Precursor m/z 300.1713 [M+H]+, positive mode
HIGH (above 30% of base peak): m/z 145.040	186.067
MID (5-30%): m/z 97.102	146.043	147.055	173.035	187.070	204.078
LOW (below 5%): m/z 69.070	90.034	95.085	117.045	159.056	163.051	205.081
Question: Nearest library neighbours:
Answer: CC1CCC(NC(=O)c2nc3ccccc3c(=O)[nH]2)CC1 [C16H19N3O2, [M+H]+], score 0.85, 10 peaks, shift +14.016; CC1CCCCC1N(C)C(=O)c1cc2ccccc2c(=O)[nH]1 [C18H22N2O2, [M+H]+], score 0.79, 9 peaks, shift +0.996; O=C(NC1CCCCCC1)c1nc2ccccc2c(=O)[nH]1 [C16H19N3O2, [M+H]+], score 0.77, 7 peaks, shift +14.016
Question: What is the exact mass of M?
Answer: 299.1634
Question: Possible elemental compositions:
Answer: C14H22FN3O3 (-1.7 ppm), C17H21N3O2 (+2.2 ppm), C16H26ClNO2 (-4.0 ppm), C12H21F4N3O (+6.5 ppm); 22 CHNOPSFCl formulas within 10 ppm
Question: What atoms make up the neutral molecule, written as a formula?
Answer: C17H21N3O2
Question: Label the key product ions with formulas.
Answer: 204.078 C10H10N3O2+; 186.067 C10H8N3O+; 145.040 C8H5N2O+
Question: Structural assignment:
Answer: c1ccc2c(=O)[nH]c(C(=O)N(C)CC3CCCCC3)nc2c1
Question: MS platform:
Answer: Bruker timsTOF Pro 2
Question: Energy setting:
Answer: 40 eV
Question: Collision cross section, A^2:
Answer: 173.0
